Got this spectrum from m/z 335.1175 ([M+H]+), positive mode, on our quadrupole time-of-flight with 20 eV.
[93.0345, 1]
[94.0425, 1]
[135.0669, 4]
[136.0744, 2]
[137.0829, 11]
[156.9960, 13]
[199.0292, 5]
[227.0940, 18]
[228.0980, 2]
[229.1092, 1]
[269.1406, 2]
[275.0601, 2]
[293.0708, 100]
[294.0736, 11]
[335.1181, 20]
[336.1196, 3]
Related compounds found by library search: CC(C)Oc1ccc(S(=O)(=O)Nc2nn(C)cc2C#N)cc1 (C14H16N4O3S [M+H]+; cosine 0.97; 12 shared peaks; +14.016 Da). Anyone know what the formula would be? C15H18N4O3S. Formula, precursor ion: C15H19N4O3S+. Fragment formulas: 293.0708 C12H13N4O3S+; 156.9960 C6H5O3S+; 137.0829 C6H9N4+; 135.0669 C6H7N4+. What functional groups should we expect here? nitrile; sulfonamide; benzene ring; pyrazole. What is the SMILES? Cc1c(C#N)c(NS(=O)(=O)c2ccc(OC(C)C)cc2)nn1C.
